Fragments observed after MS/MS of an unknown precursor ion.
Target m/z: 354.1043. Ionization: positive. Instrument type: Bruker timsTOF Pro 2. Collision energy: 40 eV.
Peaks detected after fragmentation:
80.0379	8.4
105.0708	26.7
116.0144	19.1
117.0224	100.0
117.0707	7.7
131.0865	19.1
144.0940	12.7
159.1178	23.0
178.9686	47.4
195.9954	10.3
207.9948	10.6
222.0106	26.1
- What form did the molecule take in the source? [M+H]+
- What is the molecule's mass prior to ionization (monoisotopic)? 353.0965
- The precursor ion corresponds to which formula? C16H21ClN3O2S+
- Annotated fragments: 178.9686 C4H4ClN2O2S+, 159.1178 C12H15+, 144.0940 C11H12+, 131.0865 C10H11+, 117.0707 C9H9+, 117.0224 C4H6ClN2+, 105.0708 C8H9+, 80.0379 C4H4N2+
- Looking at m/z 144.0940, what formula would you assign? C11H12+
- Interpret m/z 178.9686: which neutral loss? C12H17N
- Molecular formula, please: C16H20ClN3O2S
- What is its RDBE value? 8
- Present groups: sulfonamide; benzene ring; pyrrolidine; pyrazole; aryl chloride
- Elucidated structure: Cc1ccccc1C1CC(C)N(S(=O)(=O)c2c(Cl)cnn2C)C1
- Which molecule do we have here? 4-chloro-1-methyl-5-{[2-methyl-4-(2-methylphenyl)pyrrolidin-1-yl]sulfonyl}-1H-pyrazole
